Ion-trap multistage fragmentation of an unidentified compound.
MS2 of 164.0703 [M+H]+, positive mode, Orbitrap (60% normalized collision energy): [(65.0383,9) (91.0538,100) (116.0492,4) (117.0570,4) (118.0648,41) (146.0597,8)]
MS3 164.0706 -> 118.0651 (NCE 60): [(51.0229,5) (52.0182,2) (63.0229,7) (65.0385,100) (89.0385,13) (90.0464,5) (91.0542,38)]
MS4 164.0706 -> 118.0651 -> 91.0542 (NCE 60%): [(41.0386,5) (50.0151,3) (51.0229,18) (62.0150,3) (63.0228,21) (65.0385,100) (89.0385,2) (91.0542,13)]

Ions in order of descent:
C9H10NO2+ -(CH2O2)-> C8H8N+ -(CHN)-> C7H7+
formula: C9H9NO2
smiles: O=C(O)c1cccc2c1NCC2
